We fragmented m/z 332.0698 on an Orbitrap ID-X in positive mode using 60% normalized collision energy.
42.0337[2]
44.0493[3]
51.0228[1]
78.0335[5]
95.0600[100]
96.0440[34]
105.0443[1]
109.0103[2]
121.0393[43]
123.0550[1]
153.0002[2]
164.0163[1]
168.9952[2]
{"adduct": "[M+H]+", "neutral_mass": "331.0627", "candidate_formulas": "C15H13N3O4S (-0.5 ppm), C9H12F3N3O7 (-0.6 ppm), C16H14NO5P (+4.7 ppm); 42 CHNOPSFCl formulas within 5 ppm", "formula": "C15H13N3O4S", "precursor_ion": "C15H14N3O4S+", "rdbe": "11", "smiles": "CN1C(C(=O)Nc2ccccn2)=C(O)c2ccccc2S1(=O)=O", "name": "piroxicam"}
